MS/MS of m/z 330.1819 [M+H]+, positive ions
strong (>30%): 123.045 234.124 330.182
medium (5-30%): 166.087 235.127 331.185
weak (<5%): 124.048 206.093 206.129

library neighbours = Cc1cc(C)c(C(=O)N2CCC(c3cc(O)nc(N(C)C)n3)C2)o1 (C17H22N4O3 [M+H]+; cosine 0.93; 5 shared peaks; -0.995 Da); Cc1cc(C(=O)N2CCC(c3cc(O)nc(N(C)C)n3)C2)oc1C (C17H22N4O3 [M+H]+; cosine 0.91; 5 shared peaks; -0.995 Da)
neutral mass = 329.1739
formula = C18H23N3O3
fragments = 234.124 C12H16N3O2+; 206.129 C11H16N3O+; 166.087 C9H12NO2+; 123.045 C7H7O2+
smiles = CCOc1cccc(N2CCN(C(=O)c3oc(C)cc3C)CC2)n1
instrument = Bruker timsTOF Pro 2
collision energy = 20 eV
ccs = 179.1
